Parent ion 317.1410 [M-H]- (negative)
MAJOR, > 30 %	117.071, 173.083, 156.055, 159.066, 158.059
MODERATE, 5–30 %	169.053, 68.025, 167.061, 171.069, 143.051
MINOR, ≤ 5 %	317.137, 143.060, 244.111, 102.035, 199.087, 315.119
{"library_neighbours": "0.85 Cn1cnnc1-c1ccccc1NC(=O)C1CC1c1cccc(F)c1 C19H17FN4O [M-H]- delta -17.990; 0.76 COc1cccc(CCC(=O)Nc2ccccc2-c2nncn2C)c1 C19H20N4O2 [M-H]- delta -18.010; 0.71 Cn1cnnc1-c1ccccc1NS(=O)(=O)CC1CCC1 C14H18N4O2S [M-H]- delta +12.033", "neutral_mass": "318.1481", "formula": "C19H18N4O", "name": "N-[2-(4-methyl-4H-1,2,4-triazol-3-yl)phenyl]-2-phenylcyclopropane-1-carboxamide", "smiles": "Cn1cnnc1-c1ccccc1NC(=O)C1CC1c1ccccc1", "instrument": "Bruker timsTOF Pro 2", "collision_energy": "40 eV", "ccs": "181.4"}
